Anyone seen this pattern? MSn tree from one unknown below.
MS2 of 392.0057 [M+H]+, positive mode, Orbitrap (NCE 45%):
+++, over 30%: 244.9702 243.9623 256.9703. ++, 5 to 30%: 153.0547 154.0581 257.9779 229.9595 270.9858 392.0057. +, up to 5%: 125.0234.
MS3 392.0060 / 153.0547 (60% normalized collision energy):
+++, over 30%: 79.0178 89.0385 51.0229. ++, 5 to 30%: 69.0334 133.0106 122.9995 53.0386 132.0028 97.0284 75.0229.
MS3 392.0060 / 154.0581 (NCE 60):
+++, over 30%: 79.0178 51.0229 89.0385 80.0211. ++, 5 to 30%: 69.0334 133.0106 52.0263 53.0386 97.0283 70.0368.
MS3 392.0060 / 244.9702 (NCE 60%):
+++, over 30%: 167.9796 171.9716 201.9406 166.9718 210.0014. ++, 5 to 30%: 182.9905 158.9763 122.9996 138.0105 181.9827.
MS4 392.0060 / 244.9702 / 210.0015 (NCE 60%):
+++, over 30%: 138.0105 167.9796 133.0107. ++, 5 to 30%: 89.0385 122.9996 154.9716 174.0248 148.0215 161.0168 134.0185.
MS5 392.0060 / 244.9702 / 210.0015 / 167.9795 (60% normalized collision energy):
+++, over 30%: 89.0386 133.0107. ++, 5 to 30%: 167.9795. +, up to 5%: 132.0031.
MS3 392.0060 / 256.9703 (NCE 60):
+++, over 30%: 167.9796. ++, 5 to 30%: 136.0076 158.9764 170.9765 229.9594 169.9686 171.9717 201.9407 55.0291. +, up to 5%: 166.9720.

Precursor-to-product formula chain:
C14H16Cl2N3O2S2+, minus C5H9NO2S gives C9H7Cl2N2S+, minus Cl gives C9H7ClN2S+, minus CH2N2 gives C8H5ClS+
C14H16Cl2N3O2S2+, minus C4H9NO2S gives C10H7Cl2N2S+
{"formula": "C14H15Cl2N3O2S2", "smiles": "CS(=O)(=O)N1CCN(c2nc(-c3ccc(Cl)cc3Cl)cs2)CC1"}
